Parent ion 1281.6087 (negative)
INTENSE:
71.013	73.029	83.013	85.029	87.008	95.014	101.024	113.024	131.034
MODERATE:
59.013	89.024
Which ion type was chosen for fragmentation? [M+HCOO]-
Give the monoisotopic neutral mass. 1236.6139
Molecular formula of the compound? C59H96O27
Which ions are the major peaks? 131.034 C5H7O4-; 113.024 C5H5O3-; 101.024 C4H5O3-; 87.008 C3H3O3-; 85.029 C4H5O2-; 83.013 C4H3O2-; 73.029 C3H5O2-; 71.013 C3H3O2-
Marker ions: 113.024 = hexuronic-acid or hexose ring fragment; 59.013 = acetate or sugar cross-ring ion
Compound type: Prenol lipids / Terpene glycosides
Metabolite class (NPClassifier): Terpenoids > Triterpenoids
Structure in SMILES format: CC1OC(OC2C(OC3C(O)C(C(=O)O)OC(OC4CCC5(C)C(CCC6(C)C5CCC57OCC8(CCC(C)(C)CC85)C(O)CC67C)C4(C)C)C3OC3OC(CO)C(OC4OCC(O)C(O)C4O)C(O)C3O)OC(CO)C(O)C2O)C(O)C(O)C1O
Chemical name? Primulic acid 2
What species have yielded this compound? Primula veris
Instrument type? Orbitrap ID-X
Energy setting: NCE 60%
